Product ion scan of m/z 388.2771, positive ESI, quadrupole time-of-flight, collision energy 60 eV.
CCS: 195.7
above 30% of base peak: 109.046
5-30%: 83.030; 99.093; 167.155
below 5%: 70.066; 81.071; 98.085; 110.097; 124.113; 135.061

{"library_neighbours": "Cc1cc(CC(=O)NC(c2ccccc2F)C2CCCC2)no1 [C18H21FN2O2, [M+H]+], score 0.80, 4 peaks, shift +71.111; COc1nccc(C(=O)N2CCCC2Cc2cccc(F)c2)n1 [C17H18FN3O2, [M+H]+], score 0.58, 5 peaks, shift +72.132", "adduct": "[M+H]+", "formula": "C23H34FN3O", "fragments": "167.155 C10H19N2+, 135.061 C9H8F+, 124.113 C8H14N+, 109.046 C7H6F+, 99.093 C5H11N2+", "diagnostic_ions": "109.046 = fluorobenzyl", "smiles": "O=C(CN1CCN(C2CCCC2)CC1)NC(c1ccc(F)cc1)C1CCCC1"}
